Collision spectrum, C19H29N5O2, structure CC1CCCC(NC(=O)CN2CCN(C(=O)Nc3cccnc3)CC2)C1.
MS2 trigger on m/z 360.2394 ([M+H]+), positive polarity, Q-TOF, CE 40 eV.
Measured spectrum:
minor, 0-5%:
70.065
moderate, 5-30%:
219.124	240.207
major, 30-100%:
99.092	121.040
CCS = 192.3
